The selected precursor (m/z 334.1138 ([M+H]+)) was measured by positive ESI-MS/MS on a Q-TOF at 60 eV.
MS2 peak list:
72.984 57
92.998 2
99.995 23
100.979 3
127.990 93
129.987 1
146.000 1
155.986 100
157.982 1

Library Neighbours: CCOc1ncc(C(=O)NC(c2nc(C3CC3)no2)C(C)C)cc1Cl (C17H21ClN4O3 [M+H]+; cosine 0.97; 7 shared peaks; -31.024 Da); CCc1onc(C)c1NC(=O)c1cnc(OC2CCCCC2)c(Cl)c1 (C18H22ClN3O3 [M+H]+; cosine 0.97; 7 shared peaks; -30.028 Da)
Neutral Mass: 333.1056
Formula: C14H18ClF2N3O2
Fragments: 155.986 C6H3ClNO2+; 127.990 C5H3ClNO+; 99.995 C4H3ClN+
Groups: amide; secondary amine; pyridine; piperazine; aryl chloride
Smiles: CC(C)Oc1ncc(C(=O)N2CCNCC2C(F)F)cc1Cl
